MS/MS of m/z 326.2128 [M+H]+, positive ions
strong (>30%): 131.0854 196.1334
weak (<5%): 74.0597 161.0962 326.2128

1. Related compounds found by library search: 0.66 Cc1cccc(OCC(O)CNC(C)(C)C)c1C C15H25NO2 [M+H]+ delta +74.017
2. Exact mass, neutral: 325.2042
3. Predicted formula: C21H27NO2
4. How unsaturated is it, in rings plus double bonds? 9
5. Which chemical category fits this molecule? Benzenoids > Tetralins
6. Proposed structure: CCc1ccccc1OCC(O)CNC1CCCc2ccccc21
7. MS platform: Orbitrap ID-X
8. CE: NCE 15%
